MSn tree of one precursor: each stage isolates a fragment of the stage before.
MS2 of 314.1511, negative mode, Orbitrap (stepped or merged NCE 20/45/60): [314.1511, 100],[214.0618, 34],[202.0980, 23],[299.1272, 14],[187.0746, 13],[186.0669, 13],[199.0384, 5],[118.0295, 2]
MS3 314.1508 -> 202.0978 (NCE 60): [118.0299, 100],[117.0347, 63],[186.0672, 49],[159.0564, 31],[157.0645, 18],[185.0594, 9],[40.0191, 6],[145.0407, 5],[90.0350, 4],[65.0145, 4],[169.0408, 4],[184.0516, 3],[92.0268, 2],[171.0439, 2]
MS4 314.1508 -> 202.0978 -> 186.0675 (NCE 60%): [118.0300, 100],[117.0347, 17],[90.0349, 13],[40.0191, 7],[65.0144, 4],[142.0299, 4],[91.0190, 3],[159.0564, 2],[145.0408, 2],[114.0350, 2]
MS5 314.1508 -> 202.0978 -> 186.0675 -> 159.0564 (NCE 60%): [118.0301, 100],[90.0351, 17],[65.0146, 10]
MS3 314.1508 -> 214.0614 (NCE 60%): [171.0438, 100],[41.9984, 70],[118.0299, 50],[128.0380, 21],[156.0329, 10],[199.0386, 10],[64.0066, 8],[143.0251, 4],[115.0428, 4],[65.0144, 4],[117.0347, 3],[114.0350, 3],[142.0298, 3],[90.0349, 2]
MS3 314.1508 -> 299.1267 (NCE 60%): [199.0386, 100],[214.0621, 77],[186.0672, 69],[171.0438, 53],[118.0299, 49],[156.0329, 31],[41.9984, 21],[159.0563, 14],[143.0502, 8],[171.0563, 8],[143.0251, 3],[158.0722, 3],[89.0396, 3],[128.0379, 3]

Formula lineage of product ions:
C17H20N3O3- -(C6H8O2)-> C11H12N3O- -(CH4)-> C10H8N3O- -(CHN)-> C9H7N2O-
C17H20N3O3- -(C6H12O)-> C11H8N3O2-
C17H20N3O3- -(CH3)-> C16H17N3O3-
- Name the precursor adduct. [M-H]-
- What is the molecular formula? C17H21N3O3
- Structural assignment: c1(-c2cccc(OC)c2)cc(NC(=O)C2CCOCC2)n(C)n1
